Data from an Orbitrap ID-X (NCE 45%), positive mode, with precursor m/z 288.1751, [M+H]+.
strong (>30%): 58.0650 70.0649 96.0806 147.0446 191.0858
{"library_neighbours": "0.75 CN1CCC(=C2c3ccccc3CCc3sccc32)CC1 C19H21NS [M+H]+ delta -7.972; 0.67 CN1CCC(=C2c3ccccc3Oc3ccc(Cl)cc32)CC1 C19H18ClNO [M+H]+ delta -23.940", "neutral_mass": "287.1674", "candidate_formulas": "C21H21N (+1.5 ppm), C18H22FNO (-2.5 ppm), C11H19F2N7 (+2.9 ppm), C10H24ClF2N5 (-3.5 ppm); 7 CHNOPSFCl formulas within 5 ppm", "formula": "C21H21N", "precursor_ion": "C21H22N+", "groups": "tertiary amine, benzene ring", "name": "Cyproheptadine", "smiles": "CN1CCC(=C2c3ccccc3C=Cc3ccccc32)CC1"}
